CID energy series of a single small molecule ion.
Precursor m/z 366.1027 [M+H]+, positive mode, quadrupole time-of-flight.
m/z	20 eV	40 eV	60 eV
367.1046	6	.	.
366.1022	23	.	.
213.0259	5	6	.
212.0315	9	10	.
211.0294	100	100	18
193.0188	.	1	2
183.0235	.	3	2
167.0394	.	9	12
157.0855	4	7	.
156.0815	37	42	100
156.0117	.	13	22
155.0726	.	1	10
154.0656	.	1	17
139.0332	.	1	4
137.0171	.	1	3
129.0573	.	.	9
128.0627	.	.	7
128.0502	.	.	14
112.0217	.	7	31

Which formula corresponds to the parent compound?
C18H15N5O2S
Structural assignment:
Cc1nc(-c2nnc[nH]2)sc1C(=O)OC(C)c1cnc2ccccc2c1
Compound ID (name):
1-(quinolin-3-yl)ethyl 4-methyl-2-(4H-1,2,4-triazol-3-yl)-1,3-thiazole-5-carboxylate
